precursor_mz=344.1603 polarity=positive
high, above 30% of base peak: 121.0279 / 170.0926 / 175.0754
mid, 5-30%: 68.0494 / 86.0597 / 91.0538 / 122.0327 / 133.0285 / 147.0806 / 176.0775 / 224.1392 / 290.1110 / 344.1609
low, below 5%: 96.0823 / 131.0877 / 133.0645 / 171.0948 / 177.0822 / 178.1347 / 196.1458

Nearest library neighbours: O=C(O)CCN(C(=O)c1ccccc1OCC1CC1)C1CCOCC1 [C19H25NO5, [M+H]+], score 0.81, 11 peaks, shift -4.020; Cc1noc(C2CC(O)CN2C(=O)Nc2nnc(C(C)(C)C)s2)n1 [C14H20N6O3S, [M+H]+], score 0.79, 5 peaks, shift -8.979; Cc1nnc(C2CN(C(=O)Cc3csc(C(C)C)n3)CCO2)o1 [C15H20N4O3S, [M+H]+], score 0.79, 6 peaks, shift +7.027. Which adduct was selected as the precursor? [M+H]+. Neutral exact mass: 343.1532. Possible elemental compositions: C18H21N3O4 (-0.5 ppm), C13H24F3N3O2S (-3.2 ppm), C14H25N5OS2 (+8.7 ppm); 53 CHNOPSFCl formulas within 10 ppm. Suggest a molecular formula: C18H21N3O4. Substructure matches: amide, alcohol, benzene ring, pyrrolidine. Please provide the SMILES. c1(C2CC(O)CN2C(=O)c2ccccc2OC2CCC2)nc(C)no1. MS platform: Bruker timsTOF Pro 2. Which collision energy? 20 eV. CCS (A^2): 175.7.
